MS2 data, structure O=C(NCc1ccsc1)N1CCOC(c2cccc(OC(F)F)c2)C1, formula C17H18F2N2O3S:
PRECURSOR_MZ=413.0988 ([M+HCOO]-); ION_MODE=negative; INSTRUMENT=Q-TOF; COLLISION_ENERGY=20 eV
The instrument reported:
172.035:36 185.042:311[C9H7F2O2-] 228.084:999[C11H12F2NO2-] 367.093:879[C17H17F2N2O3S-] 413.100:28
Ion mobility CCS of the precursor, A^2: 190.5
